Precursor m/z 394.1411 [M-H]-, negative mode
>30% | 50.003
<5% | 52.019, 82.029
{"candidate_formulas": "C12H23FN7O5P (+0.4 ppm), C21H21N3O5 (+0.6 ppm), C14H21N9O3S (-1.1 ppm); 60 CHNOPSFCl formulas within 5 ppm", "formula": "C21H21N3O5", "precursor_ion": "C21H20N3O5-", "smiles": "COc1cc(NC(=O)c2nn(-c3ccc(C)cc3)c(=O)cc2OC)cc(OC)c1", "instrument": "Orbitrap ID-X", "collision_energy": "60% (normalized)"}
